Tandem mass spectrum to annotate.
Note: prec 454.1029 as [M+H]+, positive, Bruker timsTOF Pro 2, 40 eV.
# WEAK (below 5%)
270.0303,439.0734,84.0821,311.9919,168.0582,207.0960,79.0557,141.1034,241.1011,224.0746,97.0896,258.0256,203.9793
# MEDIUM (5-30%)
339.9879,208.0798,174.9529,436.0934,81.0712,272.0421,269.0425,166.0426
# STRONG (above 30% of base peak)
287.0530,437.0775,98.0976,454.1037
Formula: C20H24ClN3O3S2
Groups: amide; secondary amine; sulfonamide; benzene ring; piperidine; thiophene; aryl chloride
Smiles: O=C(NCC1CCCCN1)c1sccc1S(=O)(=O)N1CCc2cc(Cl)ccc2C1
